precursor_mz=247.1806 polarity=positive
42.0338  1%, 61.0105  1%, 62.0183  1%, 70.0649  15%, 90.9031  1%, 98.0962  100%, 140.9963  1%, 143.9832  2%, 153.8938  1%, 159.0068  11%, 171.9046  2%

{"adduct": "[M+H]+", "formula": "C15H22N2O", "precursor_ion": "C15H23N2O+", "fragments": "98.0962 C6H12N+, 70.0649 C4H8N+", "class": "Piperidines / Piperidinecarboxylic acids and derivatives", "smiles": "c1ccc(C)c(NC(=O)C2CCCCN2C)c1C", "name": "mepivacaine", "instrument": "Orbitrap ID-X", "collision_energy": "60% (normalized)"}
